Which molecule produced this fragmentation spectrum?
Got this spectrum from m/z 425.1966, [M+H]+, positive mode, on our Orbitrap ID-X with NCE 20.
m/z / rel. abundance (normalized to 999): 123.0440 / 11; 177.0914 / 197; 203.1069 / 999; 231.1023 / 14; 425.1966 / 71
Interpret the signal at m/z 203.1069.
C13H15O2+
Molecular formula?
C25H28O6
Compound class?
Phenylpropanoids and polyketides > Stilbenes
What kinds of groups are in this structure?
ketone, phenol, alcohol, methoxy, benzene ring
Which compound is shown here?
Dihydromunduletone
Q: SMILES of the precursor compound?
COc1c(CC(=O)c2cc3c(cc2O)OC(C)(C)C(O)C3)ccc2c1C=CC(C)(C)O2
